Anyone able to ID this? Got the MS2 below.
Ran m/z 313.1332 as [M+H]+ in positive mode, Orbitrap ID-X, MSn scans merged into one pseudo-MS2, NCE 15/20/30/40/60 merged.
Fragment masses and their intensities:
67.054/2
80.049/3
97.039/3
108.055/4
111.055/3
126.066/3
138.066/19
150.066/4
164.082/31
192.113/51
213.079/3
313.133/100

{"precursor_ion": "C13H21N4O3S+", "fragments": "192.113 C10H14N3O+; 164.082 C8H10N3O+; 138.066 C6H8N3O+", "formula": "C13H20N4O3S", "rdbe": "6", "name": "N-[1-(3-methoxypyrazin-2-yl)piperidin-3-yl]cyclopropanesulfonamide", "smiles": "COc1nccnc1N1CCCC(NS(=O)(=O)C2CC2)C1"}
